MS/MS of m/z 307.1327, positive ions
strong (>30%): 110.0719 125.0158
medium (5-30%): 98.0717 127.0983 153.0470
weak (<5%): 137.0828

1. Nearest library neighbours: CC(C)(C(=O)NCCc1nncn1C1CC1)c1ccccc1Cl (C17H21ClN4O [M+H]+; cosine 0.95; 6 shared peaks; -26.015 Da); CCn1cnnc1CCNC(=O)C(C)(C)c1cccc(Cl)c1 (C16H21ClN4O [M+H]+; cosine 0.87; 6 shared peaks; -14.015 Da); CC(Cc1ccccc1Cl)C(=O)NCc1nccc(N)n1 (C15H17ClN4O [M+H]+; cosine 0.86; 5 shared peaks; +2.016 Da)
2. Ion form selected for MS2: [M+H]+
3. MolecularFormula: C15H19ClN4O
4. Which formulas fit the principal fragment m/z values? 153.0470 C9H10Cl+, 127.0983 C5H11N4+, 125.0158 C7H6Cl+, 110.0719 C5H8N3+, 98.0717 C4H8N3+
5. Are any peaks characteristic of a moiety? 125.0158 = chlorobenzyl
6. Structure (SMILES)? Cn1cnnc1CCNC(=O)C(C)(C)c1ccccc1Cl
7. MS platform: Bruker timsTOF Pro 2
8. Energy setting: 40 eV
9. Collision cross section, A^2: 169.0
